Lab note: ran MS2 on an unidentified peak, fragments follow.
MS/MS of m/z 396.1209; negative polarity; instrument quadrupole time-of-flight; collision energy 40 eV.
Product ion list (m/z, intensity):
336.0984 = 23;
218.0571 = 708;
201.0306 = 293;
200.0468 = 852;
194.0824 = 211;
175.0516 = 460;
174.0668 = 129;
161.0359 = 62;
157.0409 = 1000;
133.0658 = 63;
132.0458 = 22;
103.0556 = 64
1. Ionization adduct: [M-H]-
2. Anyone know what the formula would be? C20H19N3O6
3. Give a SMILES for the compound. COc1cccc(C(CC(=O)O)NC(=O)Cn2c(=O)[nH]c3ccccc3c2=O)c1
4. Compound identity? 3-[2-(2,4-dioxo-1,2,3,4-tetrahydroquinazolin-3-yl)acetamido]-3-(3-methoxyphenyl)propanoic acid
